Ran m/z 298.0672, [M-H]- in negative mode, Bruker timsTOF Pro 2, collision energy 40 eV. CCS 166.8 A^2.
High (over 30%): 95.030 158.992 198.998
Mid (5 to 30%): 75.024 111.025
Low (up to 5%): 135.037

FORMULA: C12H14FN3O3S
RDBE: 7
GROUPS: aniline nitrogen, sulfonamide, benzene ring, aryl fluoride
SMILES: CC(C)(C)c1nc(NS(=O)(=O)c2cccc(F)c2)no1
